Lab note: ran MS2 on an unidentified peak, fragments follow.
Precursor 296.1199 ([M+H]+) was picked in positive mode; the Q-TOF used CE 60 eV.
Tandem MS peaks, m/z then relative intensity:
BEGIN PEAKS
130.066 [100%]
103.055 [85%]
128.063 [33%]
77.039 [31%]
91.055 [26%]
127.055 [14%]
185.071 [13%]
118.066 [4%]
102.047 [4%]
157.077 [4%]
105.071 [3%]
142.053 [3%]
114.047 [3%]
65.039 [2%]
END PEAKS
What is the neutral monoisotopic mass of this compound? 295.1121. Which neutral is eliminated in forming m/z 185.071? C6H6FN. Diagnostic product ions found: 77.039 = phenyl. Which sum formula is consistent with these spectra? C17H14FN3O. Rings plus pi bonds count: 12. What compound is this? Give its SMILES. c1(C)ccc(-c2cc(C(=O)Nc3ccccc3F)[nH]n2)cc1.
